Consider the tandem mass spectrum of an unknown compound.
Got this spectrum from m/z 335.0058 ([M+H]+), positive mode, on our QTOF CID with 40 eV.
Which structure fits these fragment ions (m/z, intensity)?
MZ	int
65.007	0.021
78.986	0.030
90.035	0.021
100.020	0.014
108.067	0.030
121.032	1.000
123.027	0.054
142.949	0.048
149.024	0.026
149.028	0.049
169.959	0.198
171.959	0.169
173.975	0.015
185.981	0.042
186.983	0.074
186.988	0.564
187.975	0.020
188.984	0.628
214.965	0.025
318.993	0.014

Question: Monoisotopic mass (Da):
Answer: 333.9987
Question: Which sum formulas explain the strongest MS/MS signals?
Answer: 186.988 C6H8BrN2+, 169.959 C6H5BrN+, 149.028 C5H9O3S+, 121.032 C4H9O2S+
Question: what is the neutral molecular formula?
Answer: C11H15BrN2O3S
Question: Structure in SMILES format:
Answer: Cc1nc(NC(=O)CCCS(C)(=O)=O)ccc1Br
